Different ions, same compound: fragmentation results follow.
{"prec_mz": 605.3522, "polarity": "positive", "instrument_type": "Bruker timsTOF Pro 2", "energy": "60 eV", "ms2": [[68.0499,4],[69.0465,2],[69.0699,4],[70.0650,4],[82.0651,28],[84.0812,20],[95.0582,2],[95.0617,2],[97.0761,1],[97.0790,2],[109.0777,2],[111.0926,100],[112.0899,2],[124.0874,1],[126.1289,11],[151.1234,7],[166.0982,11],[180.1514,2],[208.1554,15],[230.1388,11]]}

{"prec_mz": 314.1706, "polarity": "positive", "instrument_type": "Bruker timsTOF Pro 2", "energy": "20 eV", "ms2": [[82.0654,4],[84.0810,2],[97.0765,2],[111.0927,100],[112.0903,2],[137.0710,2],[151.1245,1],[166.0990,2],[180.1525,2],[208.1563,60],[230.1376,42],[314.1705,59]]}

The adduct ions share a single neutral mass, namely 291.1815 from 605.3522 as [2M+Na]+, 291.1814 from 314.1706 as [M+Na]+.
{"formula": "C13H21N7O", "fragments": "from the [M+Na]+ precursor, 230.1376 C10H17N5Na+; 208.1563 C10H18N5+; 111.0927 C6H11N2+; 82.0654 C5H8N+", "smiles": "CCCCn1nnnc1CN1CCCC1c1noc(C)n1"}
